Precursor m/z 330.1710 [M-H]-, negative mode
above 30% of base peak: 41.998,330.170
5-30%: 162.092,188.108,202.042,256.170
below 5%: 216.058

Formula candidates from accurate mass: C19H25NO4 (-0.2 ppm), C17H27F2NOS (+0.4 ppm), C14H26ClN5O2 (+2.3 ppm), C14H28F3NO2S (-3.0 ppm), C14H25F4NO3 (+3.7 ppm); 16 CHNOPSFCl formulas within 5 ppm
Identify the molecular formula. C19H25NO4
Can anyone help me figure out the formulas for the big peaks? 256.170 C17H22NO-, 188.108 C12H14NO-, 162.092 C10H12NO-, 41.998 CNO-
Fingerprint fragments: 41.998 = cyanate
Q: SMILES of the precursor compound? CC(C)c1ccccc1C(=O)NC1CCOC2(C1)CC(C(=O)O)C2
What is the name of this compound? 8-[2-(propan-2-yl)benzamido]-5-oxaspiro[3.5]nonane-2-carboxylic acid
Which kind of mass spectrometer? Orbitrap ID-X, MSn scans merged into one pseudo-MS2
Energy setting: NCE 20/40/45/60 merged
